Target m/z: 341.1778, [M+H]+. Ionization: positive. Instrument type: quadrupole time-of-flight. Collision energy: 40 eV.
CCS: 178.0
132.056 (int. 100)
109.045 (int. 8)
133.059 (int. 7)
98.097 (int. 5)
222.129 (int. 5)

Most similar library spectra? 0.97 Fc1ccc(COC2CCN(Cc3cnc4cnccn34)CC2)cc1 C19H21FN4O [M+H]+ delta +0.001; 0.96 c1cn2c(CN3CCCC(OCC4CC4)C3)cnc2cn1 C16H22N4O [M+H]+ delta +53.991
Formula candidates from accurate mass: C19H21FN4O (+1.7 ppm), C19H24N4S (-4.8 ppm), C16H27F3O2S (+6.3 ppm); 43 CHNOPSFCl formulas within 10 ppm
Elemental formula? C19H21FN4O
Peak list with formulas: 222.129 C13H17FNO+; 109.045 C7H6F+; 98.097 C6H12N+
Connectivity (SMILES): Fc1ccccc1COC1CCCN(Cc2cnc3cnccn23)C1
